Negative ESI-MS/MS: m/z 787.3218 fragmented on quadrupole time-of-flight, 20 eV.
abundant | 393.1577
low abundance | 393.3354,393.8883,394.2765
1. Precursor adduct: [2M-H]-
2. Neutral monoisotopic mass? 394.1641
3. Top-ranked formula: C21H22N4O4
4. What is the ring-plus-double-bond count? 13
